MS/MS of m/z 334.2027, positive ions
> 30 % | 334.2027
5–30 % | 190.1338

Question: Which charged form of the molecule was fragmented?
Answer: [M+H]+
Question: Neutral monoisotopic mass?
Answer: 333.1953
Question: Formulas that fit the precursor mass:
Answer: C20H23N5 (+0.2 ppm), C12H24F5N5 (+0.7 ppm), C9H26ClF2N9 (-4.1 ppm); 9 CHNOPSFCl formulas within 5 ppm
Question: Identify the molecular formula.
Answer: C20H23N5
Question: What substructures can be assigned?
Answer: benzene ring; pyridine; piperazine; pyrimidine
Question: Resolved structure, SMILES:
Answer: Cc1nc(C)nc(N2CCN(c3ccnc4ccccc34)CC2)c1C
Question: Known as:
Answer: 4-[4-(2,5,6-trimethylpyrimidin-4-yl)piperazin-1-yl]quinoline
Question: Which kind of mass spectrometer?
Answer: Orbitrap ID-X
Question: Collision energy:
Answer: 20% (normalized)
